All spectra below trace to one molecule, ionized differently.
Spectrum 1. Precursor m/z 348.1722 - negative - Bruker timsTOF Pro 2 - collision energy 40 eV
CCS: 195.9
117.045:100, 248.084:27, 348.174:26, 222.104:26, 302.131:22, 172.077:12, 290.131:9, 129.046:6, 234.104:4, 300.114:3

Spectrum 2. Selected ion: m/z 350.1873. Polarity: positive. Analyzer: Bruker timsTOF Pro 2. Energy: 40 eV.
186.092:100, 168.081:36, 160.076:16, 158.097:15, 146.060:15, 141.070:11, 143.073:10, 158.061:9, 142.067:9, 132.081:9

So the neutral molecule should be 349.1795 from 348.1722 as [M-H]-, 349.1800 from 350.1873 as [M+H]+.
Which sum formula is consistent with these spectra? C21H23N3O2
Top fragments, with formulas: from the [M+H]+ precursor, 186.092 C12H12NO+, 168.081 C12H10N+, 160.076 C10H10NO+, 158.097 C11H12N+, 143.073 C10H9N+
Give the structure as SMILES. CCOCC1(C(=O)Nc2cccc(Cn3cnc4ccccc43)c2)CC1
